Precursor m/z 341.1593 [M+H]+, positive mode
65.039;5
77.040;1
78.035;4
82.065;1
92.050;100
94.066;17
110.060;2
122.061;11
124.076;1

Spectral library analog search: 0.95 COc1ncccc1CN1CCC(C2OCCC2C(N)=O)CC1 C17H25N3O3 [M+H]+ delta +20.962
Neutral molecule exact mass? 340.1511
Candidate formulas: C12H21N8O2P (-1.4 ppm), C11H25FN6OS2 (+1.5 ppm), C16H19F3N4O (+2.7 ppm), C15H27ClF2N2S (-9.2 ppm); 49 CHNOPSFCl formulas within 10 ppm
Identify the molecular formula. C16H19F3N4O
Q: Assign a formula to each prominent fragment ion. 122.061 C7H8NO+
Structure, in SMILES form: COc1ncccc1CN1CCC(c2nc(C(F)(F)F)c[nH]2)CC1
Identity: 2-methoxy-3-({4-[4-(trifluoromethyl)-1H-imidazol-2-yl]piperidin-1-yl}methyl)pyridine
Instrument: Bruker timsTOF Pro 2
CE: 60 eV
CCS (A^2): 172.7
